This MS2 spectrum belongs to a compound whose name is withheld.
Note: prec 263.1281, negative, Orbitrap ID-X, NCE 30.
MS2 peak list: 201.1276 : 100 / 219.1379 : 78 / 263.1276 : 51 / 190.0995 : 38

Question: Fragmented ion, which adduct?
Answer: [M-H]-
Question: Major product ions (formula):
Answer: 219.1379 C14H19O2-, 201.1276 C14H17O-, 190.0995 C12H14O2-
Question: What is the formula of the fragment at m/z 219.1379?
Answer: C14H19O2-
Question: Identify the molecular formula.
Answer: C15H20O4
Question: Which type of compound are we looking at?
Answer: Prenol lipids / Terpene lactones
Question: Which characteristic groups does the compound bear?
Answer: lactone, alcohol
Question: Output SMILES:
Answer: C=C1C(=O)OC2C1C(O)CC1(C)C(O)CC=C(C)C21
Question: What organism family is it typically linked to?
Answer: Asteraceae
